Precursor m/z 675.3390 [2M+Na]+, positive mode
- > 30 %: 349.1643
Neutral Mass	326.1743
Formula	C18H22N4O2
Fragments	349.1643 C18H22N4NaO2+
Instrument	Bruker timsTOF Pro 2
Collision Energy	40 eV
Ccs	264.1
